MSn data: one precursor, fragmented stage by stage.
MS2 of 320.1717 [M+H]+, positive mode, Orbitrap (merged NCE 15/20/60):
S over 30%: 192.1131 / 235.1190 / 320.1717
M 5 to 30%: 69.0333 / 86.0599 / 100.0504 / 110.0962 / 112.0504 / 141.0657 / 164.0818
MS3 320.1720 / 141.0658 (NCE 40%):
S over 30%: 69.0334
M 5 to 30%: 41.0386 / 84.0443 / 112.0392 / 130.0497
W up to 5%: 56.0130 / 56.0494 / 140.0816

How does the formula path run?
C15H22N5O3+, minus C9H13N3O gives C6H9N2O2+
{"formula": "C15H21N5O3", "smiles": "Cn1c(C2C(C3CC3)CCN2C(=O)N2CCCC2=O)n[nH]c1=O"}
